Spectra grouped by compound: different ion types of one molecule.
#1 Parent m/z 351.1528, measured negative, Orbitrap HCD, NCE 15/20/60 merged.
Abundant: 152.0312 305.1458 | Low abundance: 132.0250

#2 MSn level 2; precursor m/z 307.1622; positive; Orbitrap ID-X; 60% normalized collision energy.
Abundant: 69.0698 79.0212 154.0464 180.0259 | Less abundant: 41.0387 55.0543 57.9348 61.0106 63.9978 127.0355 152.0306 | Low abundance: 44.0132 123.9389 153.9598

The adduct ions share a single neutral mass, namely 306.1546 from 351.1528 as [M+HCOO]-; 306.1549 from 307.1622 as [M+H]+.
{"formula": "C17H20F2N2O", "fragments": "from the [M+HCOO]- precursor, 305.1458 C17H19F2N2O-; 152.0312 C8H4F2N-; 132.0250 C8H3FN-", "smiles": "CC1(C)CCC(NC(=O)c2cc3c(F)cc(F)cc3[nH]2)CC1"}
